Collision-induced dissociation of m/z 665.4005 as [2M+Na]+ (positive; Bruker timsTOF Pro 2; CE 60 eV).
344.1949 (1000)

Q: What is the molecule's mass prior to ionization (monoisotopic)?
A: 321.2052
Q: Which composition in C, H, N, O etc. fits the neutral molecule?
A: C17H27N3O3
Q: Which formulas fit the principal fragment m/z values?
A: 344.1949 C17H27N3NaO3+
